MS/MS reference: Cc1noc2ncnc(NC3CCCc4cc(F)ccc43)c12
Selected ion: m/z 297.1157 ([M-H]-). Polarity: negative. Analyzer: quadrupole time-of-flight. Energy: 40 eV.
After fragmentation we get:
Strong: m/z 106.0408 / 122.0359 / 148.0390 / 149.0465
Medium: m/z 94.0407 / 121.0401 / 147.0313
Weak: m/z 78.0349 / 90.0101 / 134.0230 / 186.0726 / 227.0980
